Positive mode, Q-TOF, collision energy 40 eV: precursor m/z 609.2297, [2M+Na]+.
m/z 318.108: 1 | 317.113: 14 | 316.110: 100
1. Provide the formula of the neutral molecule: C14H19N3O2S
